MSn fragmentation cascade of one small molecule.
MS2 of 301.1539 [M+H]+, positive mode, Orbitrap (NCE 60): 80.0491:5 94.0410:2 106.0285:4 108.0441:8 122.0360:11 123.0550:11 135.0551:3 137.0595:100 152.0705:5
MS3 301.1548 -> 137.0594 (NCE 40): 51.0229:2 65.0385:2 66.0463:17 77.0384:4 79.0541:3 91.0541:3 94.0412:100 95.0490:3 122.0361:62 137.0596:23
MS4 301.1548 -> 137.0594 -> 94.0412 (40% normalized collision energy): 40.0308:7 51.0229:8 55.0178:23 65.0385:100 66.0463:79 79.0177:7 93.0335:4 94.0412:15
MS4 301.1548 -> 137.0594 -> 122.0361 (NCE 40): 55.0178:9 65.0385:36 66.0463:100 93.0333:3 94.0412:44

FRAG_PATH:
C17H21N2O3+ -(C9H12N2O)-> C8H9O2+ -(C2H3O)-> C6H6O+
C17H21N2O3+ -(C9H12N2O)-> C8H9O2+ -(CH3)-> C7H6O2+
1. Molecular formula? C17H20N2O3
2. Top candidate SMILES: CCCOc1ccc(CNC(=O)c2cccnc2)cc1OC
